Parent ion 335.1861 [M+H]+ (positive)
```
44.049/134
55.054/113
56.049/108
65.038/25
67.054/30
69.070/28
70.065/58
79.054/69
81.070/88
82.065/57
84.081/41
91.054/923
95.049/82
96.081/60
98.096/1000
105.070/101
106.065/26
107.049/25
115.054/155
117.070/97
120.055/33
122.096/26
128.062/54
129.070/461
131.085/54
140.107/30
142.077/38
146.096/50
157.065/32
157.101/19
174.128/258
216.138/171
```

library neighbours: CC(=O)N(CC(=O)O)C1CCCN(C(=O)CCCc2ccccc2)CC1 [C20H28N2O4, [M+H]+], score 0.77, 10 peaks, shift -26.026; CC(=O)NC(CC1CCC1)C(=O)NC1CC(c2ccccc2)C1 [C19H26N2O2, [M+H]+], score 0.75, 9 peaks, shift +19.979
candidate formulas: C20H22N4O (-1.6 ppm), C17H28F2O2S (+3.0 ppm), C9H24F2N6O5 (+3.6 ppm); 15 CHNOPSFCl formulas within 5 ppm
formula: C20H22N4O
smiles: O=C(Cn1nnc2ccccc21)N1CCCCCC1c1ccccc1
instrument: Orbitrap ID-X
collision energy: NCE 60%
